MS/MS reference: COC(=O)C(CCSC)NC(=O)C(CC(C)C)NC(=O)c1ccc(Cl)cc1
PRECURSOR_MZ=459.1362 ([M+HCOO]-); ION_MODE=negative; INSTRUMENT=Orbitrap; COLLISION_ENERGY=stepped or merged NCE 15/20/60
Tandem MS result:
41.998; 267 = CNO-
46.995; 268 = CH3S-
154.005; 348
158.028; 32 = C6H8NO2S-
178.086; 116
205.017; 28 = C10H6ClN2O-
222.068; 41
226.089; 42
289.109; 35
337.113; 112 = C17H22ClN2OS-
381.103; 176 = C18H22ClN2O3S-
413.129; 1000 = C19H26ClN2O4S-
